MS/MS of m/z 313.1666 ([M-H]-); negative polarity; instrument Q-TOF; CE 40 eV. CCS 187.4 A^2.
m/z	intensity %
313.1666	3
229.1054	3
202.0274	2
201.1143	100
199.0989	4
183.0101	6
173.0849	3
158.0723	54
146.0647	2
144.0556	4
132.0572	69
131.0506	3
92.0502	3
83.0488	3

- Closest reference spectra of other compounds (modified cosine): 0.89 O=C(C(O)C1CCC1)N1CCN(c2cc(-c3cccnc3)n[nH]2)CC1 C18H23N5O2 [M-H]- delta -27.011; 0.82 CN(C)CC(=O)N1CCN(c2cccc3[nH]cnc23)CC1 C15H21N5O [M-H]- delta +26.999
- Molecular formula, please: C17H22N4O2
- Neutral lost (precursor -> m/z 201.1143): C6H8O2
- Translate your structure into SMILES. O=C(N1CCN(c2nc3ccccc3[nH]2)CC1)C1(O)CCCC1
- Which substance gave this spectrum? 1-[4-(1H-1,3-benzodiazol-2-yl)piperazine-1-carbonyl]cyclopentan-1-ol
